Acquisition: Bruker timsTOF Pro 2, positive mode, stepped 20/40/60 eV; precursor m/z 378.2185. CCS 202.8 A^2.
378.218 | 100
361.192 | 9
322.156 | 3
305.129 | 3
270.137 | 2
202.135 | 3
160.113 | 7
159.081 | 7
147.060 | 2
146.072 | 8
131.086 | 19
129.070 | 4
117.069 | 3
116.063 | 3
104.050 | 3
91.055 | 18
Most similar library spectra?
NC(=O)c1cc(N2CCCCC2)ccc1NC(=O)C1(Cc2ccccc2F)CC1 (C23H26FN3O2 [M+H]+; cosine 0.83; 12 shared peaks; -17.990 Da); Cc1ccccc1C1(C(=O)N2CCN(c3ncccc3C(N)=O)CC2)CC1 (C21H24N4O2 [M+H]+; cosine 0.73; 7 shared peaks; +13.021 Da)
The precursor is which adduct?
[M+H]+
Which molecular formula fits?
C23H27N3O2
Label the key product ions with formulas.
361.192 C23H25N2O2+; 131.086 C10H11+; 91.055 C7H7+
Which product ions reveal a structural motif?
91.055 = benzyl/tropylium
Proposed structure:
NC(=O)c1cc(N2CCCCC2)ccc1NC(=O)C1(Cc2ccccc2)CC1
